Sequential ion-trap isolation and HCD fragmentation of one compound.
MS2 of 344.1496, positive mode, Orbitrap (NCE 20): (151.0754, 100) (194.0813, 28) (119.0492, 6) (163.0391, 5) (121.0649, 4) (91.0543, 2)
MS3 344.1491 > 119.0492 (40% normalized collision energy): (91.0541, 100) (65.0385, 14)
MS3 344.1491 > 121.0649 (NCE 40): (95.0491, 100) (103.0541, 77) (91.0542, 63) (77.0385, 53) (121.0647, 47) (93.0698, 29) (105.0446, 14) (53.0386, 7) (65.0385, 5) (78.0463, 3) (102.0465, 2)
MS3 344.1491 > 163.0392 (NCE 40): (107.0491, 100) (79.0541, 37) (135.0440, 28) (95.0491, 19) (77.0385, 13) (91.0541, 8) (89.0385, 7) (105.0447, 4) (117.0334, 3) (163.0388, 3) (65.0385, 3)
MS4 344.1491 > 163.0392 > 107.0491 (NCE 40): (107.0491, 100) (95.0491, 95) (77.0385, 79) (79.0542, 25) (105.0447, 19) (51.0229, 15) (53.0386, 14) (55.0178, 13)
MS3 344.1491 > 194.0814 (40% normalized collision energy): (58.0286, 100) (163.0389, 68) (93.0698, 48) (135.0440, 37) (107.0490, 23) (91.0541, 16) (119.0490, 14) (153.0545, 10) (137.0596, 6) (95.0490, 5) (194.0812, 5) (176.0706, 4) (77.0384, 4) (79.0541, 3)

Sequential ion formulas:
C19H22NO5+ -(C11H15NO4)-> C8H7O+
C19H22NO5+ -(C11H13NO4)-> C8H9O+
C19H22NO5+ -(C10H15NO2)-> C9H7O3+ -(C2O2)-> C7H7O+
C19H22NO5+ -(C9H10O2)-> C10H12NO3+
Q: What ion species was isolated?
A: [M+H]+
Q: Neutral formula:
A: C19H21NO5
Q: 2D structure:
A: COc1ccc(C(CO)N(C)C(=O)c2cc(C(=O)O)ccc2C)cc1
